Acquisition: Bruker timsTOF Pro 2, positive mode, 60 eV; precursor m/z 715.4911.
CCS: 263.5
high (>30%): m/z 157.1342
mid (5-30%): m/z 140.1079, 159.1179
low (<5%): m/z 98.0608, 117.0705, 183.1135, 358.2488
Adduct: [2M+H]+. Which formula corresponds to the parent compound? C21H31N3O2. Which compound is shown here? 3-[(5-oxo-1-propylpyrrolidin-3-yl)methyl]-1-({6,7,8,9-tetrahydro-5H-benzo[7]annulen-7-yl}methyl)urea. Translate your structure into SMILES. CCCN1CC(CNC(=O)NCC2CCc3ccccc3CC2)CC1=O.
